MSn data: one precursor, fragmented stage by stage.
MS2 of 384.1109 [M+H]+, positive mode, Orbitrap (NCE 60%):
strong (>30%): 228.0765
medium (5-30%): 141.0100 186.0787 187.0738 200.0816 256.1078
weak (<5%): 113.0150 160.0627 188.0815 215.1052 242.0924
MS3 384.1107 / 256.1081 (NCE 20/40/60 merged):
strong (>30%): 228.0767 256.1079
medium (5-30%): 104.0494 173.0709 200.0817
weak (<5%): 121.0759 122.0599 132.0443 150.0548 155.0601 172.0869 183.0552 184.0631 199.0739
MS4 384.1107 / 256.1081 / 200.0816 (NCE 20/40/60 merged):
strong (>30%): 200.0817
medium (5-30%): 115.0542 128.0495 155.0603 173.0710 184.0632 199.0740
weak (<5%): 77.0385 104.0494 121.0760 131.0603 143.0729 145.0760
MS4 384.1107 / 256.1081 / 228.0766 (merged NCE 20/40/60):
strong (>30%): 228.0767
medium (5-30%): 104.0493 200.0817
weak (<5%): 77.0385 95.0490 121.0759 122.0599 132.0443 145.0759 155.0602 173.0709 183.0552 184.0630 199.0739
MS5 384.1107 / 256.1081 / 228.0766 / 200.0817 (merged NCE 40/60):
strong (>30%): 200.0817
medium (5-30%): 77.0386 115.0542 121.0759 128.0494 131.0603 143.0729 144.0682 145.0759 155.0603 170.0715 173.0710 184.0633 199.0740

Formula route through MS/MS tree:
C20H19ClN3O3+, minus C6H5ClO gives C14H14N3O2+, minus C3H4O gives C11H10N3O+
C20H19ClN3O3+, minus C6H5ClO gives C14H14N3O2+, minus C2H4 gives C12H10N3O2+, minus CO gives C11H10N3O+
Q: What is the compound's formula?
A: C20H18ClN3O3
Q: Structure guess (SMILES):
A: CCOc1ccc(-c2cccc(NC(=O)COc3ccc(Cl)cc3)c2)nn1
